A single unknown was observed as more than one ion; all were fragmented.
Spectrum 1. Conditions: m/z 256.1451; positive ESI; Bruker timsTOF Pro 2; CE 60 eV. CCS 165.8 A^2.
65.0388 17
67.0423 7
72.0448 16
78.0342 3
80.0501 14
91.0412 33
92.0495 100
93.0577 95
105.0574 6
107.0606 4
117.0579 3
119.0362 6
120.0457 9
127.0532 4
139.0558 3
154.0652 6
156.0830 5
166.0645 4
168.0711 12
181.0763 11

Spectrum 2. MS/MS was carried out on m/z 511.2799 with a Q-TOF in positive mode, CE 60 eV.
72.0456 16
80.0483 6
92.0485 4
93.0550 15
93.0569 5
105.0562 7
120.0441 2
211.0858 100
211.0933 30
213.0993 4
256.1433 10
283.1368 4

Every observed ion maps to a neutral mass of 255.1378 from 256.1451 as [M+H]+, 255.1363 from 511.2799 as [2M+H]+.
- Molecular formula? C15H17N3O
- Formula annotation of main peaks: from the [M+H]+ precursor, 93.0577 C6H7N+, 92.0495 C6H6N+, 91.0412 C6H5N+, 80.0501 C5H6N+, 72.0448 C3H6NO+
- Identify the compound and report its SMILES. CN(C)C(=O)c1ccc(NCc2ccncc2)cc1
